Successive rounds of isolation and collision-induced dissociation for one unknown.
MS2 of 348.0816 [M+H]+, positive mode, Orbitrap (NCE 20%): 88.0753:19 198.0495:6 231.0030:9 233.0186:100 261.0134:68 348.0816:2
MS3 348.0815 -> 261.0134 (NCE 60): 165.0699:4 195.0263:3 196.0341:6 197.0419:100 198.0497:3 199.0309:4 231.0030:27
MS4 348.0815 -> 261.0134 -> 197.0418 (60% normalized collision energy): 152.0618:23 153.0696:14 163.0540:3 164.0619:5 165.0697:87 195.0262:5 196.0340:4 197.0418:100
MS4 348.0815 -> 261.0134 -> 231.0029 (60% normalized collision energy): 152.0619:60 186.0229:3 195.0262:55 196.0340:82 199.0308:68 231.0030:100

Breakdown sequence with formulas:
C18H19ClNO2S+ -(C4H9NO)-> C14H10ClOS+ -(CHClO)-> C13H9S+
C18H19ClNO2S+ -(C4H9NO)-> C14H10ClOS+ -(CH2O)-> C13H8ClS+
Q: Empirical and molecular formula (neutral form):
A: C18H18ClNO2S
Q: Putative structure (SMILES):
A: O=C(Cc1cc(Cl)ccc1Sc1ccccc1)N1CCOCC1
